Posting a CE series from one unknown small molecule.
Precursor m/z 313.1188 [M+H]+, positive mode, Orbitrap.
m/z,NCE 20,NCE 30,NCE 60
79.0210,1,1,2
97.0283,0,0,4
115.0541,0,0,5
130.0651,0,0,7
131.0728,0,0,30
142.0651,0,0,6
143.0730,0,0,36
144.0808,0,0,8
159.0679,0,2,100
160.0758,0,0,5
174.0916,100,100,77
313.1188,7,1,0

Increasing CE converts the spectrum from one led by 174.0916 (C11H12NO+) to one led by 159.0679 (C10H9NO+).
formula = C17H16N2O4
class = Indoles and derivatives / Indoles
smiles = O(C)c1ccc2[nH]cc(CCNC(=O)c3cc(=O)cco3)c2c1
name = Piromelatine
